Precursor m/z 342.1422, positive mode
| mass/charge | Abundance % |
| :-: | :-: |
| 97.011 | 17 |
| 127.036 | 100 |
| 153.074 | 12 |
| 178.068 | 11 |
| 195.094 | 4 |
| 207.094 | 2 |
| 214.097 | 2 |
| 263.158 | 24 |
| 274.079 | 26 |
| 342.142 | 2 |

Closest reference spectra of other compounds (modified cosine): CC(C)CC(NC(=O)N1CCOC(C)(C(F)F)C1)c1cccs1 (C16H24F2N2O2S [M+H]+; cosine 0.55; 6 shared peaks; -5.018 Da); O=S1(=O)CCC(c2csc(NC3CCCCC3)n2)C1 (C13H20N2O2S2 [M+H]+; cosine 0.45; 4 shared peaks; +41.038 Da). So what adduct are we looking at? [M+H]+. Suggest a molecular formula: C19H17F2N3O. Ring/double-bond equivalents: 12. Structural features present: amide; nitrile; benzene ring; pyridine; aryl fluoride. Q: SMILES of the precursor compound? N#Cc1ccc(C(=O)N(Cc2cc(F)ccc2F)C2CCCC2)nc1. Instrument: Bruker timsTOF Pro 2. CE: 20 eV. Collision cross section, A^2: 176.5.
